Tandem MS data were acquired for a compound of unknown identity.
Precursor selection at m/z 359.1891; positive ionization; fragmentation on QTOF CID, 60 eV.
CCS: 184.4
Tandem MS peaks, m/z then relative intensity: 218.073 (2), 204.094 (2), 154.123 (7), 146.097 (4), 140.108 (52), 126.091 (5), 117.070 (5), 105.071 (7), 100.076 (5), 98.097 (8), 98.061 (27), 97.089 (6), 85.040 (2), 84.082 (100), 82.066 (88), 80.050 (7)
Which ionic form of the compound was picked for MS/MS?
[M+H]+
Elemental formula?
C19H23FN4O2
What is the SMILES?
C=CCOC1CCN(CC(=O)Nc2cc(C)nn2-c2ccccc2F)C1
